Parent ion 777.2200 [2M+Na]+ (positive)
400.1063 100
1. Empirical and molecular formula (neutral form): C19H15F4N3O
2. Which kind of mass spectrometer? Bruker timsTOF Pro 2
3. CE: 20 eV
4. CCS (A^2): 257.2
